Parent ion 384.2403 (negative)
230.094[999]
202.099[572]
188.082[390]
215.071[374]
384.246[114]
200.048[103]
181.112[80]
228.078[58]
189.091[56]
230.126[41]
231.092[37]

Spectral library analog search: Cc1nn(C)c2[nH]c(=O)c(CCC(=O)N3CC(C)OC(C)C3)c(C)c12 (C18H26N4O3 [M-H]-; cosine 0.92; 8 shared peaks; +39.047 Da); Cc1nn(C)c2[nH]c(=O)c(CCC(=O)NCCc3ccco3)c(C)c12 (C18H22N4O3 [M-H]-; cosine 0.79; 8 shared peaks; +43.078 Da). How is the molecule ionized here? [M-H]-. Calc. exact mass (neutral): 385.2478. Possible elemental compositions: C21H31N5O2 (-0.5 ppm), C13H35N7O4S (+1.2 ppm), C19H30F3N5 (+5.8 ppm), C17H37ClFN3O3 (-8.2 ppm), C24H35NOS (+9.5 ppm); 32 CHNOPSFCl formulas within 10 ppm. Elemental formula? C21H31N5O2. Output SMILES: C1CCCN1CC1CCN(C(=O)CCc2c(C)c3c(C)nn(C)c3[nH]c2=O)C1. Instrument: Bruker timsTOF Pro 2. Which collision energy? 40 eV. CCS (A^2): 201.4.
